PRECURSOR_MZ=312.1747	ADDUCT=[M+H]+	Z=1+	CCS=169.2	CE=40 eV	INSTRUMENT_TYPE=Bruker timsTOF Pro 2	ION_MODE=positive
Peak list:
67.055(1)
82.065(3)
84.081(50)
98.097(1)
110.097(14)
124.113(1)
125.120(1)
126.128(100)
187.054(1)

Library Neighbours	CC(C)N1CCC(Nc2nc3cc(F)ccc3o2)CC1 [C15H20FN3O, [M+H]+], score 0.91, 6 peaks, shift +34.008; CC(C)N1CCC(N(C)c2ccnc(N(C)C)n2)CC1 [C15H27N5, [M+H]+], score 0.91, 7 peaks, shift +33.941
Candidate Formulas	C15H25N3O2S (+2.2 ppm), C20H22FNO (-3.6 ppm), C10H26ClN7S (+4.9 ppm), C17H23F2NO2 (-7.3 ppm); 24 CHNOPSFCl formulas within 10 ppm
Formula	C15H25N3O2S
Fragments	126.128 C8H16N+; 110.097 C7H12N+; 84.081 C5H10N+; 82.065 C5H8N+
Smiles	Cc1ccncc1S(=O)(=O)N(C)C1CCN(C(C)C)CC1
